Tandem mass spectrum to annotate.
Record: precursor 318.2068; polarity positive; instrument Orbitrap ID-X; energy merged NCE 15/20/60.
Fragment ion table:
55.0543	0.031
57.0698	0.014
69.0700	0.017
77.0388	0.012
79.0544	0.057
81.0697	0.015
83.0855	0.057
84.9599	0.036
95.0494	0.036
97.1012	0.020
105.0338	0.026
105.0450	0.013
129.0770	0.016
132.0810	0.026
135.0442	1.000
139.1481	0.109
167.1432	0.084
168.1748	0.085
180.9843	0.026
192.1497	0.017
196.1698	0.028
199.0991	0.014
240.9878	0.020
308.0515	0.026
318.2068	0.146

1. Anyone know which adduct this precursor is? [M+H]+
2. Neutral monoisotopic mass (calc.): 317.1991
3. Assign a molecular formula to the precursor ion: C19H28NO3+
4. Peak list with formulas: 168.1748 C11H22N+, 167.1432 C11H19O+, 139.1481 C10H19+, 135.0442 C8H7O2+, 79.0544 C6H7+
5. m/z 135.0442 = C8H7O2+
6. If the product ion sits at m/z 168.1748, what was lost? C8H6O3
7. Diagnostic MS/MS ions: 135.0442 = methylenedioxybenzyl or methoxybenzoyl
8. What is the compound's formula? C19H27NO3
9. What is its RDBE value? 7
10. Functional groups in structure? amide; benzene ring
11. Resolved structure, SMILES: c12cc(CNC(=O)C3CCC(CCCC)CC3)ccc1OCO2
